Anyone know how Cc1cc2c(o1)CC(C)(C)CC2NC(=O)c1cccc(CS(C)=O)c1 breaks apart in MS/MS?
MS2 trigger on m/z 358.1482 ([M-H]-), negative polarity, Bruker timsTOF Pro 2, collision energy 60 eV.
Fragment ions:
mz,intensity,formula
90.047,61,C7H6-
95.050,22,C6H7O-
108.021,6,
118.029,6,C7H4NO-
118.067,10,C8H8N-
121.053,18,C7H7NO-
133.053,100,C8H7NO-
144.044,5,C9H6NO-
145.054,5,C9H7NO-
146.065,6,
171.069,6,C11H9NO-
182.097,7,C13H12N-
195.083,6,
196.076,21,C13H10NO-
224.076,6,C11H14NO2S-
238.087,29,C15H12NO2-
